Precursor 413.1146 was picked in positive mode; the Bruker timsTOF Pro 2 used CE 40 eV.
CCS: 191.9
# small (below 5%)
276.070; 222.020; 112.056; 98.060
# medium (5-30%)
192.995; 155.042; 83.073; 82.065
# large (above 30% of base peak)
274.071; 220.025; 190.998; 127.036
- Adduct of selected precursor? [M+H]+
- Exact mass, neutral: 412.1068
- Parent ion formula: C19H20F3N2O3S+
- Assign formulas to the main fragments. 127.036 C7H5F2+; 112.056 C6H7FN+; 83.073 C5H9N+; 82.065 C5H8N+
- State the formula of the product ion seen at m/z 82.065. C5H8N+
- Which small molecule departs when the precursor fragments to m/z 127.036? C12H15FN2O3S
- Give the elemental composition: C19H19F3N2O3S
- From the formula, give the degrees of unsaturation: 10
- Detected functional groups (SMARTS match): amide, sulfonamide, benzene ring, piperidine, aryl fluoride
- Suggested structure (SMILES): C1CN(S(=O)(=O)c2ccc(C(F)F)cc2)CCC1C(=O)Nc1ccc(F)cc1
